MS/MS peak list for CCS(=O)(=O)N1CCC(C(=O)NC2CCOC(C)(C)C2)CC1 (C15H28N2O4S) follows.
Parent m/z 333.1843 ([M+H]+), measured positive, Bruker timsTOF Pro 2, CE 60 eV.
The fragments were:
65.038 (23)
67.055 (150)
68.051 (39)
69.071 (157)
77.039 (36)
82.066 (188)
83.074 (52)
83.087 (41)
84.082 (1000)
91.055 (34)
93.071 (83)
94.067 (40)
95.086 (409)
112.113 (61)
122.027 (203)
176.074 (110)
